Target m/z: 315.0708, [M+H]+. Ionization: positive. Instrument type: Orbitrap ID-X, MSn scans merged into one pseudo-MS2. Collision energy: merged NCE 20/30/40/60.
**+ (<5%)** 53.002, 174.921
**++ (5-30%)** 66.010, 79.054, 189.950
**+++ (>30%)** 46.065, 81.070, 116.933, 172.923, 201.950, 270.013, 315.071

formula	C13H19BrN2O2
smiles	CN(C)C1(CNC(=O)c2ccc(Br)o2)CCCC1
